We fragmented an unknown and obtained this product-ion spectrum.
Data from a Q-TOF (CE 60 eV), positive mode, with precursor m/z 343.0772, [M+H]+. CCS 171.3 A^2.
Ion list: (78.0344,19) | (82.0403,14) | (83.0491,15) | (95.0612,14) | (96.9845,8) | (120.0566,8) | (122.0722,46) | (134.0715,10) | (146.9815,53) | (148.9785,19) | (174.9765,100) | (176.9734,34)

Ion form [M+H]+; neutral M computed as 343.0772 - 1.0073 = 342.0699.
formula_candidates=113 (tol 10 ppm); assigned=C14H13ClF2N4O2; error=+1.2 ppm; rdbe=9
Working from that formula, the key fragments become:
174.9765 C7H2ClF2O+, loss of C7H12N4O
146.9815 C6H2ClF2+, loss of C8H12N4O2
134.0715 C7H8N3+, loss of C7H6ClF2NO2
83.0491 C5H7O+, loss of C9H7ClF2N4O
82.0403 C3H4N3+, loss of C11H10ClF2NO2
78.0344 C5H4N+, loss of C9H10ClF2N3O2
Substructures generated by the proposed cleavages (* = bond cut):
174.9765 *C(=O)c1c(F)ccc(F)c1Cl
146.9815 *c1c(F)ccc(F)c1Cl
83.0491 *CC1CCOC1*
82.0403 *C(*)c1ncn[nH]1
Which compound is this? 2-chloro-3,6-difluoro-N-{[(2S,3S)-2-(1H-1,2,4-triazol-5-yl)oxolan-3-yl]methyl}benzamide, C14H13ClF2N4O2, SMILES O=C(NCC1CCOC1c1ncn[nH]1)c1c(F)ccc(F)c1Cl.
